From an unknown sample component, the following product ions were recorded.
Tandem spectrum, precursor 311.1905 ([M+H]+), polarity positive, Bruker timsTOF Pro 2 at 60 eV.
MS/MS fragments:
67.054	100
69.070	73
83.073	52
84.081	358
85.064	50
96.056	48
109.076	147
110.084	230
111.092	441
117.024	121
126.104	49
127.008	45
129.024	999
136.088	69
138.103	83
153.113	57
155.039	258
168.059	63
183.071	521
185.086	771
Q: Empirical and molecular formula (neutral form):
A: C15H26N4OS
Q: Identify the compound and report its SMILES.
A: CC(C)Sc1nnc(N2CCCCC2)n1CC1CCCO1
Q: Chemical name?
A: 1-{4-[(oxolan-2-yl)methyl]-5-(propan-2-ylsulfanyl)-4H-1,2,4-triazol-3-yl}piperidine
